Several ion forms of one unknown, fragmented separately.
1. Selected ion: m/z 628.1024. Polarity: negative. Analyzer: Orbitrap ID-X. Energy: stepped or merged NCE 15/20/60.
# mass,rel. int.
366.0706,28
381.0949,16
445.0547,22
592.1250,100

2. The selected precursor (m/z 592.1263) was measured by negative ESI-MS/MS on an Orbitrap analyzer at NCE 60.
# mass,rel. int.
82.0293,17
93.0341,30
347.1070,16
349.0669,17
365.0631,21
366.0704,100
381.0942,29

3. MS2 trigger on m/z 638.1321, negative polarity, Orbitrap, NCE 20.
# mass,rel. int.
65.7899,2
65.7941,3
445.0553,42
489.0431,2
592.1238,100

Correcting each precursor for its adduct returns 593.1330 from 628.1024 as [M+Cl]-, 593.1336 from 592.1263 as [M-H]-, 593.1339 from 638.1321 as [M+HCOO]-.
Q: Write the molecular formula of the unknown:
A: C34H27NO5S2
Q: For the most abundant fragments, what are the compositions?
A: from the [M+Cl]- precursor, 592.1250 C34H26NO5S2-, 381.0949 C25H17O2S-
Q: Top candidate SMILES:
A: COc1ccc(C(=O)c2ccccc2-c2ccc3c(c2)S(=O)(=O)Cc2cc(C(=O)NCc4ccc(C)cc4)sc2-3)cc1
